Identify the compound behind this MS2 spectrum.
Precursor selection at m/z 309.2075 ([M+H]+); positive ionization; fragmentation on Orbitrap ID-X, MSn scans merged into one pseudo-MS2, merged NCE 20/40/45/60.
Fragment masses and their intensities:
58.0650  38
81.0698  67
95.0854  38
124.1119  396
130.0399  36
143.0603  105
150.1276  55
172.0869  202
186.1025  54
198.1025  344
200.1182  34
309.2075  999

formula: C19H24N4
smiles: Cc1nnc(N2CC(N3CC4CCCC4C3)C2)c2ccccc12
